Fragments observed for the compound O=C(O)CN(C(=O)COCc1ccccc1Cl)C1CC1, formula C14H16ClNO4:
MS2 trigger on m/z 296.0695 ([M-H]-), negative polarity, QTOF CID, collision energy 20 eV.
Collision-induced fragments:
mz 72.0446 abund 19 (C3H6NO-), mz 112.0761 abund 68 (C6H10NO-), mz 114.0554 abund 65 (C5H8NO2-), mz 125.0157 abund 29 (C7H6Cl-), mz 154.0504 abund 2 (C7H8NO3-), mz 170.0460 abund 7 (C7H8NO4-), mz 171.0530 abund 5 (C7H9NO4-), mz 296.0696 abund 100 (C14H15ClNO4-)
